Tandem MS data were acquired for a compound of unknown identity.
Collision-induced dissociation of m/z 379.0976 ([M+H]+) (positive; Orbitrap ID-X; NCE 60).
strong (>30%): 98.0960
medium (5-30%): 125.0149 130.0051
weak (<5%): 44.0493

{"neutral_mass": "378.0902", "formula": "C19H20Cl2N2O2", "smiles": "O=C(Cc1ccccc1Cl)N1CCC(COc2ccncc2Cl)CC1"}
